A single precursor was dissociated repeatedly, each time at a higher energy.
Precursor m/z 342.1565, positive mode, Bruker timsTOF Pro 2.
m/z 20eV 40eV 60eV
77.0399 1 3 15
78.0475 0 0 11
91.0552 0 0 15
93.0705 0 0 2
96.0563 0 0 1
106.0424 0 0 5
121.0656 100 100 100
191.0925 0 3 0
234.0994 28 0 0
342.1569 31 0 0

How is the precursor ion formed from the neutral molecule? [M+H]+
Which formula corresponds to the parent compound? C17H19N5O3
Molecular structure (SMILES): C=CCn1c(NCc2ccc(OC)cc2)nc2c1c(=O)[nH]c(=O)n2C
